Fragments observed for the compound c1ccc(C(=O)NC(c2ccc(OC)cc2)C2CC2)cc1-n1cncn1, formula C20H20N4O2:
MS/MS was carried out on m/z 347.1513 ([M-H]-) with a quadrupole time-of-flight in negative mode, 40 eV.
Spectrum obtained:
**ABUNDANT** 144.0564 / 68.0258
**LESS ABUNDANT** 291.0885 / 186.0566 / 118.0286 / 116.0371 / 117.0433
